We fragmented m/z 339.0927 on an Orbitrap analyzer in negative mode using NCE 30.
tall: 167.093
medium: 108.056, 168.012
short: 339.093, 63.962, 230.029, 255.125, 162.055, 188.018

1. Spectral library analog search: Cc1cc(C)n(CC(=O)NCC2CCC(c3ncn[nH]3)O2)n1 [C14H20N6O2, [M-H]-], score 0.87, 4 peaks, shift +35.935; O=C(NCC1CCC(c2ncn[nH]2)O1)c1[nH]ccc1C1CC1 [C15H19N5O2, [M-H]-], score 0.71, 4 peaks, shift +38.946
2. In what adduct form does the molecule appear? [M-H]-
3. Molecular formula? C14H17FN4O3S
4. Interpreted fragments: 168.012 C7H6NO2S-, 167.093 C7H11N4O-, 108.056 C5H6N3-, 63.962 O2S-
5. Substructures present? sulfonamide; benzene ring; aryl fluoride
6. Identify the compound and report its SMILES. O=S(=O)(Cc1ccccc1F)NCC1CCC(c2ncn[nH]2)O1
